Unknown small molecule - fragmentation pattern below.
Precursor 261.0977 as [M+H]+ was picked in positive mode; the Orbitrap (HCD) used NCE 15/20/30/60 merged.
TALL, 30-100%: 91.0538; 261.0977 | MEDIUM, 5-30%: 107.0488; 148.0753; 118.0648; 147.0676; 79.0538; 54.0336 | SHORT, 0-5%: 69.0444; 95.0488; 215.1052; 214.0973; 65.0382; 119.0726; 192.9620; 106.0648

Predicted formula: C12H12N4O3
Q: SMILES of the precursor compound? O=C(Cn1ccnc1[N+](=O)[O-])NCc1ccccc1
Annotated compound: Benznidazole
